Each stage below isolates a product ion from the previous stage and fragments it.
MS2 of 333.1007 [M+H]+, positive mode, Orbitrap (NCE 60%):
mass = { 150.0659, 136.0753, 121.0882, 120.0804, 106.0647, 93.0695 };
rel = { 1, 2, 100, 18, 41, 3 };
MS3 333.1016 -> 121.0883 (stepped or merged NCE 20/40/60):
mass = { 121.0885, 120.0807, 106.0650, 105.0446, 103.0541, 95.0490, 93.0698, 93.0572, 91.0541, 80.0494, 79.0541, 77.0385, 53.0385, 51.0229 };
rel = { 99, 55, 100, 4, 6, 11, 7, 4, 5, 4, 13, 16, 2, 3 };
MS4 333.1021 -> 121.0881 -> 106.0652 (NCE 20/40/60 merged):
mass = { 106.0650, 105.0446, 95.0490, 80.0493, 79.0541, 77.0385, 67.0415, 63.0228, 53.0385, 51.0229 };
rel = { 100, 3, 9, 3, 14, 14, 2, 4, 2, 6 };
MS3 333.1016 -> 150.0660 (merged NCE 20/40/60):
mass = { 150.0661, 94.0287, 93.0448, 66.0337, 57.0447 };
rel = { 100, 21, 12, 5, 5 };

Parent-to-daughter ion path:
C15H17N4O3S+ -(C7H6N3O3S)-> C8H11N+ -(CH3)-> C7H8N+
C15H17N4O3S+ -(C8H9NO2S)-> C7H8N3O+
- Proposed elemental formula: C15H16N4O3S
- What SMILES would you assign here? Cc1ccc(NS(=O)(=O)c2cc3c(=O)n(C)ncn3c2)cc1C
- What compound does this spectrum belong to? N-(3,4-DIMETHYLPHENYL)-2-METHYL-1-OXO-1H,2H-PYRROLO[1,2-D][1,2,4]TRIAZINE-7-SULFONAMIDE
